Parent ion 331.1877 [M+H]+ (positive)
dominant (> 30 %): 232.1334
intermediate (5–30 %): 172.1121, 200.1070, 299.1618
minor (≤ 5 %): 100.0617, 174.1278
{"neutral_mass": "330.1804", "formula": "C16H22N6O2", "fragments": "299.1618 C15H19N6O+, 232.1334 C14H18NO2+, 200.1070 C13H14NO+, 172.1121 C12H14N+", "neutral_losses": "CH4O (methanol) to 299.1618", "smiles": "N1(C(=O)OC)CCCC(Nc2nnn(C)n2)c2cc(C)cc(C)c21", "name": "methyl 7,9-dimethyl-5-((2-methyl-2H-tetrazol-5-yl)amino)-2,3,4,5-tetrahydro-1H-benzo[b]azepine-1-carboxylate", "instrument": "Orbitrap ID-X", "collision_energy": "NCE 20%"}
